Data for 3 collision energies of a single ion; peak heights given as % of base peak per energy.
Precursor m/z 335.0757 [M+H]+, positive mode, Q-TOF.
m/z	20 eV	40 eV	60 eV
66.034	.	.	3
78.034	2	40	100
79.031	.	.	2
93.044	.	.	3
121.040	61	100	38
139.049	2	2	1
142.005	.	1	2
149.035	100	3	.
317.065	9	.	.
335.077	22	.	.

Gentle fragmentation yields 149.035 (C7H5N2O2+) as the main ion, while stronger fragmentation makes 78.034 (C5H4N+) the main ion.
1. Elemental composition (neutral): C15H9F3N4O2
2. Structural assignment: N#Cc1ccc(NC(=O)c2ccc(C(N)=O)cn2)cc1C(F)(F)F
